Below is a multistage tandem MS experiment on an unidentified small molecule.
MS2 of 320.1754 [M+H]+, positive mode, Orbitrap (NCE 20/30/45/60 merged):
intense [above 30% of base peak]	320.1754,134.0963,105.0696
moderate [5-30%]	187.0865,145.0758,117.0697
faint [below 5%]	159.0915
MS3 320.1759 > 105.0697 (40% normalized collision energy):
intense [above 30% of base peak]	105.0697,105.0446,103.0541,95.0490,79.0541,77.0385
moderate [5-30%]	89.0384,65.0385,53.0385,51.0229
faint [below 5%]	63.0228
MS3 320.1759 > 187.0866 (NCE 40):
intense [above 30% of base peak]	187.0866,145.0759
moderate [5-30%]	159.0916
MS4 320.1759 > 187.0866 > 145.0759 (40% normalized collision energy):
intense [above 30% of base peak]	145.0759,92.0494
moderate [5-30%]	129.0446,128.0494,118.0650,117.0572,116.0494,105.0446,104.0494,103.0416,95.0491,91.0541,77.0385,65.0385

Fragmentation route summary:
C20H22N3O+ -(C12H13N3O)-> C8H9+
C20H22N3O+ -(C9H11N)-> C11H11N2O+ -(C2H2O)-> C9H9N2+
1. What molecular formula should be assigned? C20H21N3O
2. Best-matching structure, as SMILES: Cn1c(C2CC(=O)N(CCc3ccccc3)C2)nc2ccccc21
